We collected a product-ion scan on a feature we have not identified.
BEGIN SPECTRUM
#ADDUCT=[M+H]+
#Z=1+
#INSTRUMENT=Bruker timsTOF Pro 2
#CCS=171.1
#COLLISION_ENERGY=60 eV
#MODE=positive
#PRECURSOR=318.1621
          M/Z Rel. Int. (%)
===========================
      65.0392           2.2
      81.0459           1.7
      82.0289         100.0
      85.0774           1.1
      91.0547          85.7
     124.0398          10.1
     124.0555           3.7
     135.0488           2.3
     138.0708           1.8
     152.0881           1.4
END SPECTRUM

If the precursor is [M+H]+, then M = 318.1621 - 1.0073 = 317.1548 Da.
31 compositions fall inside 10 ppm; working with C17H20FN3O2 (+2.7 ppm; RDBE 9).
Diagnostic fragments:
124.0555 C7H7FN+, loss of C10H14N2O2
124.0398 C6H6NO2+, loss of C11H15FN2
82.0289 C4H4NO+, loss of C13H17FN2O
Fragmentation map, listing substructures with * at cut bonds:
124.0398 *C(=O)c1c(C)noc1C
Structure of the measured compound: 1-(3,5-dimethyl-1,2-oxazole-4-carbonyl)-4-(4-fluorophenyl)-1,4-diazepane, C17H20FN3O2, Cc1noc(C)c1C(=O)N1CCCN(c2ccc(F)cc2)CC1.
